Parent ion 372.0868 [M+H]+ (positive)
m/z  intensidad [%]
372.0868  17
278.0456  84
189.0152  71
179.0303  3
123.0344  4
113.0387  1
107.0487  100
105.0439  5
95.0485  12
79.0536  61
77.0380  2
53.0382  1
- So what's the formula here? C17H16F3NO3S
- Determine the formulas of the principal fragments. 278.0456 C11H11F3NO2S+, 107.0487 C7H7O+, 79.0536 C6H7+
- Write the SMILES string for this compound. C1CC(c2ccco2)SCCN1C(=O)c1cccc(OC(F)(F)F)c1
- Which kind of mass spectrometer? Orbitrap ID-X
- Energy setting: NCE 15/20/60 merged
